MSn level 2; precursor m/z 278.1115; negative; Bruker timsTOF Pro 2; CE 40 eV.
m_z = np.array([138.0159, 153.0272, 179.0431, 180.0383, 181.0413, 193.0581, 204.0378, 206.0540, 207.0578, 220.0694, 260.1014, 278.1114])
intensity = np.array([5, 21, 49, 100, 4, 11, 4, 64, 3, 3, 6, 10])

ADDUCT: [M-H]-
NEUTRAL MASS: 279.1183
FORMULA: C14H15F2N3O
NEUTRAL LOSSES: H2O (water) to 260.1014
GROUPS: alcohol, benzene ring, aryl fluoride
SMILES: OC1CCC(Nc2cnc3cc(F)c(F)cc3n2)CC1
